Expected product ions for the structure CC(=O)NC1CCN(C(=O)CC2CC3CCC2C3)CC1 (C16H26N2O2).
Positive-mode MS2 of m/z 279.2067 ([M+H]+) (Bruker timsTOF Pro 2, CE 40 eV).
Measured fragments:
mz,intensity,formula
143.1182,614,C7H15N2O+
126.0913,117,C7H12NO+
109.1014,588,C8H13+
101.1070,35,C5H13N2+
95.0858,228,C7H11+
84.0808,999,C5H10N+
81.0698,63,C6H9+
67.0544,323,C5H7+
65.0386,27,C5H5+
Collision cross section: 169.7
